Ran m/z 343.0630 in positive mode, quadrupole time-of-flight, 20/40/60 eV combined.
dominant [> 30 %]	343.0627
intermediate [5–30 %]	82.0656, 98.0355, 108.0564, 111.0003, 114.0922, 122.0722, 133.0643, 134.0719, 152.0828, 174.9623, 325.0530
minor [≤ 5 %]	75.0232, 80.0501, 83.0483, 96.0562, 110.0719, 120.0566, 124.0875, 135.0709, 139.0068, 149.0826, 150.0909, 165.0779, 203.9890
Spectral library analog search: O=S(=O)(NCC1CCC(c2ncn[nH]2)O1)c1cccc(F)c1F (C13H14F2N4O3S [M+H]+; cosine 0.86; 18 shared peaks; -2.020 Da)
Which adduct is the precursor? [M+H]+
Formula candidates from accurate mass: C13H15ClN4O3S (+1.1 ppm), C11H11FN6O4S (+3.1 ppm), C7H15F4N4O3PS (+5.4 ppm), C14H16ClN2O4P (+6.1 ppm), C17H17Cl2FO2 (-9.5 ppm); 124 CHNOPSFCl formulas within 10 ppm
MolecularFormula: C13H15ClN4O3S
For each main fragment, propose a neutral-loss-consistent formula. 174.9623 C6H4ClO2S+; 111.0003 C6H4Cl+; 82.0656 C5H8N+
Sum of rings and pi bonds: 8
Give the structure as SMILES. c1(Cl)ccccc1S(=O)(=O)NCC1CCC(c2ncn[nH]2)O1
